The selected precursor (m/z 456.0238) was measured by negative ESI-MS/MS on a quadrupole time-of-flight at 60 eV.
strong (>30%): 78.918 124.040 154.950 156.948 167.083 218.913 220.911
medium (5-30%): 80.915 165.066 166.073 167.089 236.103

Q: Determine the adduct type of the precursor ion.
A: [M-H]-
Q: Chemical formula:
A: C17H20BrN3O5S
Q: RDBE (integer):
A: 9
Q: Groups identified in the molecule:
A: amide; imide; sulfonamide; benzene ring; pyrrolidine; aryl bromide
Q: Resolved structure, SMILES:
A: CN(CC(=O)N1CC2(C)C(=O)NC(=O)C2(C)C1)S(=O)(=O)c1ccc(Br)cc1
